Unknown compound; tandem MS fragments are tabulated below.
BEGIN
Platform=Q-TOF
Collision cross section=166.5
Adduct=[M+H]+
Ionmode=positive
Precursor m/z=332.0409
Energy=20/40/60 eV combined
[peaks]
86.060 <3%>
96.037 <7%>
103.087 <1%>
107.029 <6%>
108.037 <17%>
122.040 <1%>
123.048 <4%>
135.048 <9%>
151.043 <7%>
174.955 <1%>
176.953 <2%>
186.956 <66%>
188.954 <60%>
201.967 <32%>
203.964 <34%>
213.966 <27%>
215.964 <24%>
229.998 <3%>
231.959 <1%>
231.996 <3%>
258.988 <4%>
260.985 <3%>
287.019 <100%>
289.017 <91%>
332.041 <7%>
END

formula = C12H15BrFN3O2
smiles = CN(C)C(=O)CNC(C(N)=O)c1ccc(Br)cc1F
